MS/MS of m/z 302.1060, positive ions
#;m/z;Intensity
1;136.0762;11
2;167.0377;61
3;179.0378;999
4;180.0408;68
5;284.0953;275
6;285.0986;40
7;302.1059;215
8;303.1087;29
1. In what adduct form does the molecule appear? [M+H]+
2. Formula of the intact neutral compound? C16H16ClN3O
3. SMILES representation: C(Nc1cccc(CO)c1)c1nc2cc(Cl)ccc2n1C
4. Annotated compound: (3-{[(5-chloro-1-methyl-1H-1,3-benzodiazol-2-yl)methyl]amino}phenyl)methanol
5. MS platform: Bruker timsTOF Pro 2
6. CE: 20 eV
7. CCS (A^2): 170.8
